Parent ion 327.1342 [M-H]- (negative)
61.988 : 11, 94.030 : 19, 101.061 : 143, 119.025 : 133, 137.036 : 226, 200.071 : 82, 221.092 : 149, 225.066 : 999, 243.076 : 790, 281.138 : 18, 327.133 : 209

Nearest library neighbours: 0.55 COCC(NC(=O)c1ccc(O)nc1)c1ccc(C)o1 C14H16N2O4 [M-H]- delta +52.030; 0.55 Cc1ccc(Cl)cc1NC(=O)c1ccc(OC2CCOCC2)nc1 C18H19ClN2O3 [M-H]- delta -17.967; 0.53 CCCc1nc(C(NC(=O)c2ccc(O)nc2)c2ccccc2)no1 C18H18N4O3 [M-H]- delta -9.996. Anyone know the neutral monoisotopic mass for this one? 328.1423. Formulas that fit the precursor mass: C11H17FN8O3 (+2.2 ppm), C18H20N2O4 (-2.5 ppm), C17H23F2O2P (+3.4 ppm), C11H26ClN4O3P (-5.0 ppm); 25 CHNOPSFCl formulas within 5 ppm. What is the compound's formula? C18H20N2O4. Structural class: Pyridinecarboxylic acids and derivatives. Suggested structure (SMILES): O=C(N)c1cn(C(=O)CC(C)C)c(C(O)c2ccccc2)cc1=O. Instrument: Orbitrap ID-X. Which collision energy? NCE 30.
